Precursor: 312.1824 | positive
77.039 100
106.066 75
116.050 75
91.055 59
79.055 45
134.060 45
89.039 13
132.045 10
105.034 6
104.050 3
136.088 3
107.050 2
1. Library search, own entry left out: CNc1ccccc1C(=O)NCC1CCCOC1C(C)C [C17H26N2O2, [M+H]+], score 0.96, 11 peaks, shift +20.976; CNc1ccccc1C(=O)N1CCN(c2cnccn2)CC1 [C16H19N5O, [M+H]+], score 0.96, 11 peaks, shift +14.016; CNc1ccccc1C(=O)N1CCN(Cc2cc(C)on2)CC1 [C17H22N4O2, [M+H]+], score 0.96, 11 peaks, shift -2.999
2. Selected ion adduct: [M+H]+
3. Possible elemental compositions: C17H21N5O (+1.6 ppm), C17H29NS2 (+3.2 ppm), C12H27FN3O3P (-7.3 ppm), C14H31ClNO2P (-9.5 ppm); 20 CHNOPSFCl formulas within 10 ppm
4. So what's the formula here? C17H21N5O
5. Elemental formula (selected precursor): C17H22N5O+
6. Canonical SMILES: CNc1ccccc1C(=O)N1CCN(c2nccnc2C)CC1
7. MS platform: Bruker timsTOF Pro 2
8. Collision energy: 60 eV
9. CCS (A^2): 173.0
